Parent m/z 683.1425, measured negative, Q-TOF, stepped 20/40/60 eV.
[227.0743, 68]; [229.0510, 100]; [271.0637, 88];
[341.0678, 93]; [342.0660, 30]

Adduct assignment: [2M-H]-. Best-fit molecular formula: C14H10F4N4O2. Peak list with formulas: 271.0637 C13H8FN4O2-, 227.0743 C12H8FN4-. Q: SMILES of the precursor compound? O=c1c2cnn(-c3ccc(F)cc3)c2ncn1CC(O)C(F)(F)F.
